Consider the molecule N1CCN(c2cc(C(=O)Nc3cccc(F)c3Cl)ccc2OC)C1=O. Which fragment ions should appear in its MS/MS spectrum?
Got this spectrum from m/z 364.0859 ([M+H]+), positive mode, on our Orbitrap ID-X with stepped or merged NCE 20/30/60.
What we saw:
strong (>30%): 219.0767 [C11H11N2O3+]
medium (5-30%): 176.0581 133.0522 193.0973 [C10H13N2O2+] 191.0815 [C10H11N2O2+]
weak (<5%): 117.0573 [C8H7N+] 148.0757 [C9H10NO+] 135.0679 120.0444 [C7H6NO+] 134.0600 [C8H8NO+] 108.0569 144.0011 [C6H4ClFN+] 118.0651 [C8H8N+] 364.0864 [C17H16ClFN3O3+]
